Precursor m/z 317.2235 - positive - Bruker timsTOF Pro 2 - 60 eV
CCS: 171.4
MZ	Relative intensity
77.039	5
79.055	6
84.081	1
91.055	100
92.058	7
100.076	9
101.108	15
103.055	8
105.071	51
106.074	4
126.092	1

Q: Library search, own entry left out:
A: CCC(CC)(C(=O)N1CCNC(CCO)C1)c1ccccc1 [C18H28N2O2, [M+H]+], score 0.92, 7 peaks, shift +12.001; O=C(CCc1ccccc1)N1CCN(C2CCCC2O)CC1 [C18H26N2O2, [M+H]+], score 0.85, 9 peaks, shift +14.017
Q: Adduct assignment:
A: [M+H]+
Q: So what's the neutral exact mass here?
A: 316.2151
Q: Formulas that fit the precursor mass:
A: C18H33ClO2 (-2.2 ppm), C19H28N2O2 (+3.6 ppm), C16H32N2O2S (-7.0 ppm), C14H28F4N2O (+7.7 ppm), C14H26F2N6 (-7.8 ppm); 13 CHNOPSFCl formulas within 10 ppm
Q: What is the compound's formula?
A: C19H28N2O2
Q: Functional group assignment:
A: amide; benzene ring
Q: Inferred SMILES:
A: CCC(C)C(C(=O)N1CCCN(C(C)=O)CC1)c1ccccc1
